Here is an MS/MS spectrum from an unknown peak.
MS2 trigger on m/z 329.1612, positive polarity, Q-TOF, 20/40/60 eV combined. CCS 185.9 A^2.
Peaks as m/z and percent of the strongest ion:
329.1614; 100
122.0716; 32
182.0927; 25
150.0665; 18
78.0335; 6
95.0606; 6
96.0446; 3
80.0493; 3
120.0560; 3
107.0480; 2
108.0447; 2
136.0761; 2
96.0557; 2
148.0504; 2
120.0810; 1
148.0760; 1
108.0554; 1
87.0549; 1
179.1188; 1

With [M+H]+ as the ion type, we get M = 329.1612 - 1.0073 = 328.1539.
Mass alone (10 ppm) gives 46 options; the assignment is C17H20N4O3, error +1.2 ppm, RDBE 10.
Product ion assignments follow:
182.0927 C8H12N3O2+, loss of C9H9NO
150.0665 C7H8N3O+, loss of C10H13NO2
122.0716 C6H8N3+, loss of C11H13NO3
Substructures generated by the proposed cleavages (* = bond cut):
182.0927 *c1nnc2n1CC(C(=O)OC)CC2
122.0716 *c1nnc2n1CC(*)CC2
Pretty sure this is COC(=O)C1CCc2nnc(C(=O)Nc3ccc(C)c(C)c3)n2C1 - formula checks out as C17H20N4O3.
